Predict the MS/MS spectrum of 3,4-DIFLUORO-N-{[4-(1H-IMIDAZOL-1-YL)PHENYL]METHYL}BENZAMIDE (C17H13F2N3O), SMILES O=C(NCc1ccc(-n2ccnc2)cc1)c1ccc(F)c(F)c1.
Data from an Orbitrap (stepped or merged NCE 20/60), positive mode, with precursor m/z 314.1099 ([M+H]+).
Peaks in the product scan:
x=130.0651 y=9
x=141.0146 y=3 <C7H3F2O+>
x=157.0759 y=14 <C10H9N2+>
x=158.0838 y=19 <C10H10N2+>
x=314.1097 y=100 <C17H14F2N3O+>
